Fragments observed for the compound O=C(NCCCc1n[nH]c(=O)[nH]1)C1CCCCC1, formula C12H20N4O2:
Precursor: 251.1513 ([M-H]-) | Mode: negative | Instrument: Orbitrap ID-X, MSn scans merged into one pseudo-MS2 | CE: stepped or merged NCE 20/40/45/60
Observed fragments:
m/e	intensity	assignment
41.9984	853	CNO-
83.0615	48
97.0282	44	C3H3N3O-
124.0516	411	C5H6N3O-
126.0926	937	C7H12NO-
141.0781	999	C5H9N4O-
251.1515	358	C12H19N4O2-
